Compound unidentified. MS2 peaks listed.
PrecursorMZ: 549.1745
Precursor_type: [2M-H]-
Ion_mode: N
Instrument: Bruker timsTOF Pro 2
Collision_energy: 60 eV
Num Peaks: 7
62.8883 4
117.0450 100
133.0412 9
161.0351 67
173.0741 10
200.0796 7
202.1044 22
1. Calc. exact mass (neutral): 275.0906
2. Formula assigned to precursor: C26H25N6O8-
3. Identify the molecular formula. C13H13N3O4
4. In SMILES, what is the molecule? Cc1nc(C(=O)N2CCOCC2C(=O)O)ccc1C#N
